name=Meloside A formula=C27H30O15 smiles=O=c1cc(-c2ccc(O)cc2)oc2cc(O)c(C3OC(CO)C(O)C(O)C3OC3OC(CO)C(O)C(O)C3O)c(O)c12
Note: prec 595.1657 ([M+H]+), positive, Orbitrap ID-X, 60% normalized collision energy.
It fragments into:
283.0605 999
313.0712 868
309.0761 396
323.0918 189
295.0604 167
267.0654 140
337.0711 125
349.0706 113
281.0813 110
284.0684 109
85.0282 106
271.0604 85
